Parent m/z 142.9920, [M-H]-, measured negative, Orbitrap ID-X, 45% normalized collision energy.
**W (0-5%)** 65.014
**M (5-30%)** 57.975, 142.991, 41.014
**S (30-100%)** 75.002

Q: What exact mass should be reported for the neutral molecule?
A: 143.9993
Q: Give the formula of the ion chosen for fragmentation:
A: C4H3N2O2S-
Q: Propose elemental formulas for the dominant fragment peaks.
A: 57.975 CNS-, 41.014 CHN2-
Q: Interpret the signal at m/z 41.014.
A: CHN2-
Q: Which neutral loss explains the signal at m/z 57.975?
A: C3H3NO2
Q: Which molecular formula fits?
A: C4H4N2O2S
Q: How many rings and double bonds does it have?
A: 4
Q: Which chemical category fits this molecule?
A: Organoheterocyclic compounds > Diazines
Q: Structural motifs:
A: lactam
Q: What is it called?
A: 2-THIOBARBITURIC ACID
Q: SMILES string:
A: N1C(=O)CC(=O)N=C1S
